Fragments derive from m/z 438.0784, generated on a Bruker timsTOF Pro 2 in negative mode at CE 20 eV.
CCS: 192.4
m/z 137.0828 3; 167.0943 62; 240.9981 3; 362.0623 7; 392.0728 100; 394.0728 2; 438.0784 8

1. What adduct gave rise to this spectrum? [M+HCOO]-
2. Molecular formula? C16H20BrN5O2
3. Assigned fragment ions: 392.0728 C16H19BrN5O2-; 362.0623 C15H17BrN5O-; 167.0943 C7H11N4O-; 137.0828 C6H9N4-
4. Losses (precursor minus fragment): CH2O2 (formic acid from the adduct) to 392.0728
5. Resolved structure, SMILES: Cc1cc(CNC(=O)NCc2nnc3n2CCOCC3)ccc1Br
